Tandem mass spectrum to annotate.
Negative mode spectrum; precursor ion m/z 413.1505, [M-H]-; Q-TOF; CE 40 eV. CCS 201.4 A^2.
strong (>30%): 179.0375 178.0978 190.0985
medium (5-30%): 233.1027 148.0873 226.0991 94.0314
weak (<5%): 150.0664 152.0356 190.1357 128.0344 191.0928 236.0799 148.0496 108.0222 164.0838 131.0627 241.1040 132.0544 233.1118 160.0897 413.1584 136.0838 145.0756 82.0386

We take [M-H]-, so the intact neutral weighs 413.1505 + 1.0073 = 414.1578 Da.
formula_candidates=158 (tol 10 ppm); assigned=C20H23ClN6O2; error=+1.6 ppm; rdbe=12
Here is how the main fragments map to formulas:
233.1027 C11H13N4O2-, loss of C9H9ClN2
226.0991 C13H12N3O-, loss of C7H10ClN3O
190.0985 C10H12N3O-, loss of C10H10ClN3O
179.0375 C9H8ClN2-, loss of C11H14N4O2
178.0978 C9H12N3O-, loss of C11H10ClN3O
150.0664 C7H8N3O-, loss of C13H14ClN3O
148.0873 C8H10N3-, loss of C12H12ClN3O2
Annotated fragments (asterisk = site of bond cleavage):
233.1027 *C(=O)N1CCCC(c2n[nH]cc2NC(C)=O)C1
190.0985 *CCCC(C*)c1n[nH]cc1NC(C)=O
179.0375 *c1c(CC)nc2ccc(Cl)cn12
148.0873 *c1c[nH]nc1C1CCCN(*)C1
Output: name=N-[3-(1-{6-chloro-2-ethylimidazo[1,2-a]pyridine-3-carbonyl}piperidin-3-yl)-1H-pyrazol-4-yl]acetamide; formula=C20H23ClN6O2; smiles=CCc1nc2ccc(Cl)cn2c1C(=O)N1CCCC(c2n[nH]cc2NC(C)=O)C1
